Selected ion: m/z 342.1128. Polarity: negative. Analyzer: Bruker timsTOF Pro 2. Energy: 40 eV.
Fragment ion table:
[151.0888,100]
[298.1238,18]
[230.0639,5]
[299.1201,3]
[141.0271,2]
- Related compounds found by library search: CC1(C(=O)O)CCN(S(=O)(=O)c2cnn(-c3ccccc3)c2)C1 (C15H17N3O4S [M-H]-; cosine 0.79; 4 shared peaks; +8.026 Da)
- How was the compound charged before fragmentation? [M-H]-
- Neutral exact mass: 343.1202
- Formula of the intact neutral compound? C14H21N3O5S
- Major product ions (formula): 298.1238 C13H20N3O3S-; 151.0888 C8H11N2O-
- Substructures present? carboxylic acid; sulfonamide; piperidine; pyrazole
- SMILES: O=C(O)C1CCCN(S(=O)(=O)c2cnn(C3CCOCC3)c2)C1
